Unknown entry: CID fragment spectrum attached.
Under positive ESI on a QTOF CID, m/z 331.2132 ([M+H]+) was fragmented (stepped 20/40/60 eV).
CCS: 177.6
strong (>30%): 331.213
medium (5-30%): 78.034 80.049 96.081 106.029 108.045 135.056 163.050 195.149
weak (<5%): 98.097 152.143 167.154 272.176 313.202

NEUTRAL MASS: 330.2056
FRAGMENTS: 163.050 C8H7N2O2+; 135.056 C7H7N2O+; 108.045 C6H6NO+; 106.029 C6H4NO+; 96.081 C6H10N+
FORMULA: C18H26N4O2
NAME: N-methyl-5-[3-(1-methylpiperidin-4-yl)pyrrolidine-1-carbonyl]pyridine-2-carboxamide
SMILES: C1(C2CCN(C(=O)c3ccc(C(=O)NC)nc3)C2)CCN(C)CC1
